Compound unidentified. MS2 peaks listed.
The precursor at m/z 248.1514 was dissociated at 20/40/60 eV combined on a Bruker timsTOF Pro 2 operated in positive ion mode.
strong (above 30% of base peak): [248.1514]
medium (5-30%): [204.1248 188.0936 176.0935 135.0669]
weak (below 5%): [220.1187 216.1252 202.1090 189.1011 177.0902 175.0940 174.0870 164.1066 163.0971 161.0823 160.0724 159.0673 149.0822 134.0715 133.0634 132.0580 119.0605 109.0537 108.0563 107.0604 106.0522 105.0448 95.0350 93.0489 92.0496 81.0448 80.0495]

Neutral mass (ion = [M+H]+): 248.1514 - 1.0073 = 247.1441 Da.
7 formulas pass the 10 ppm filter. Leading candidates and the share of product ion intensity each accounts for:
C9H18FN5O2 -1.3 ppm, 71%
C12H17N5O +3.3 ppm, 92%
C10H22N3O2P -3.4 ppm, 75%
C11H22ClN3O -4.1 ppm, 62%
C10H22N3O2P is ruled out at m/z 160.0724, a fragment that C12H17N5O explains as C8H8N4+.
Taking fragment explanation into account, C12H17N5O ranks highest (+3.3 ppm; RDBE 7).
My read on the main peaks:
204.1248 C10H14N5+, loss of C2H4O
202.1090 C10H12N5+, loss of C2H6O
188.0936 C9H10N5+, loss of C3H8O
176.0935 C8H10N5+, loss of C4H8O
161.0823 C8H9N4+, loss of C4H9NO
Structural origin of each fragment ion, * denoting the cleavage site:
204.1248 *N(CC)c1cc(C2CC2)nc2ncnn12
202.1090 *N(CC)c1cc(C2CC2)nc2ncnn12
176.0935 *CN(CC)c1cc(*)nc2ncnn12
161.0823 *c1cc(C2CC2)nc2ncnn12
Formula C12H17N5O - structure CCN(CCO)c1cc(C2CC2)nc2ncnn12.
